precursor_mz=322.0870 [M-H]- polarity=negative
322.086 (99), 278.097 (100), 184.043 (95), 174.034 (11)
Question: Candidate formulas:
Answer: C14H17N3O4S (+0.9 ppm), C13H22ClNO4S (-4.7 ppm), C7H20ClFN5O4P (+5.4 ppm), C10H17N3O9 (-6.8 ppm); 64 CHNOPSFCl formulas within 10 ppm
Question: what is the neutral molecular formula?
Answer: C14H17N3O4S
Question: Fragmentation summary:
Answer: 278.097 C13H16N3O2S-, 184.043 C8H10NO2S-, 174.034 C5H8N3O2S-
Question: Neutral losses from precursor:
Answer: CO2 (carbon dioxide) to 278.097
Question: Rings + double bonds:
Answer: 8
Question: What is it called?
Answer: 4-ethyl-3-{[(1-methyl-1H-pyrazol-4-yl)methyl]sulfamoyl}benzoic acid
Question: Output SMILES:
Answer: CCc1ccc(C(=O)O)cc1S(=O)(=O)NCc1cnn(C)c1
Question: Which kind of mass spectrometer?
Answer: Bruker timsTOF Pro 2
Question: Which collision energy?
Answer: 20 eV
Question: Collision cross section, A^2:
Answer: 171.4
